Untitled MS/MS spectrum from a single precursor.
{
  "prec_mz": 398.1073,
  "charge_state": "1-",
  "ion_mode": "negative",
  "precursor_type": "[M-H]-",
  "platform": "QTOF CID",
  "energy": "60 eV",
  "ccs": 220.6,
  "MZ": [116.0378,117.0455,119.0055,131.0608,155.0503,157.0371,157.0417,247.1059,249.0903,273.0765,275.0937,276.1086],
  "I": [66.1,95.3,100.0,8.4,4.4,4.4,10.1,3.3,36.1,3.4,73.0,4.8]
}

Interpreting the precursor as [M-H]- gives M = 398.1073 + 1.0073, i.e. 399.1146 Da.
formula_candidates=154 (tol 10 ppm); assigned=C19H15F2N5O3; error=+0.7 ppm; rdbe=14
Fragments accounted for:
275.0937 C16H11N4O-, loss of C3H3F2NO2
273.0765 C16H9N4O-, loss of C3H5F2NO2
131.0608 C8H7N2-, loss of C11H7F2N3O3
119.0055 C3HF2N2O-, loss of C16H13N3O2
117.0455 C7H5N2-, loss of C12H9F2N3O3
Which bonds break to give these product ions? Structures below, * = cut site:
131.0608 *Nc1ccc2c(c1)N(*)CC2
119.0055 *c1noc(C(F)F)n1
Solution: 6-{4-[5-(difluoromethyl)-1,2,4-oxadiazol-3-yl]benzamido}-2,3-dihydro-1H-indole-1-carboxamide (C19H15F2N5O3), SMILES NC(=O)N1CCc2ccc(NC(=O)c3ccc(-c4noc(C(F)F)n4)cc3)cc21.
